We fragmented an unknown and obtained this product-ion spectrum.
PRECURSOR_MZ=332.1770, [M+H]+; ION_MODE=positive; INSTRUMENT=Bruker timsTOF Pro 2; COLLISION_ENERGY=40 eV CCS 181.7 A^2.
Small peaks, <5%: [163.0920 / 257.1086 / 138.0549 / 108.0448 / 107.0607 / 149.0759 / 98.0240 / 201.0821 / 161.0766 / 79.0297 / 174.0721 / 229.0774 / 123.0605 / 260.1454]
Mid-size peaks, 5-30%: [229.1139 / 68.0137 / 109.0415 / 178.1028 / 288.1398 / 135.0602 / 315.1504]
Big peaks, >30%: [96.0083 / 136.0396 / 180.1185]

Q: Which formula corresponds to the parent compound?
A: C18H22FN3O2
Q: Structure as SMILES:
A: CC(C)(N)c1nocc1C(=O)N1CCC(c2ccccc2F)CC1
